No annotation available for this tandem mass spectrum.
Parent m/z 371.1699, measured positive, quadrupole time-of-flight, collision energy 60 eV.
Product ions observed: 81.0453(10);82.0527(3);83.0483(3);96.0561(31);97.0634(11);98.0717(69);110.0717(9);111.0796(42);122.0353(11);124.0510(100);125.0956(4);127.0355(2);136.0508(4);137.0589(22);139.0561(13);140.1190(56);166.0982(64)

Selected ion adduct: [M+H]+
What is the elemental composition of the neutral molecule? C17H21F3N4O2
functional_groups: methoxy, urea, benzene ring, pyrazole, aryl fluoride
State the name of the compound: 1-[2,2-difluoro-1-(3-fluoro-4-methoxyphenyl)ethyl]-3-(1-methyl-3-propyl-1H-pyrazol-5-yl)urea
Elucidated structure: CCCc1cc(NC(=O)NC(c2ccc(OC)c(F)c2)C(F)F)n(C)n1
